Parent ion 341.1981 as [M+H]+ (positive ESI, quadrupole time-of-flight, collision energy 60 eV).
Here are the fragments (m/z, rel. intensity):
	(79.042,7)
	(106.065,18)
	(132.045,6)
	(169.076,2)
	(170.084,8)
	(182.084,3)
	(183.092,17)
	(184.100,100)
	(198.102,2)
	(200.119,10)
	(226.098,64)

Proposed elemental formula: C19H24N4O2
Enter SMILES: O=C(NCc1ccc(Nc2ccncc2)cc1)NCC1CCOCC1
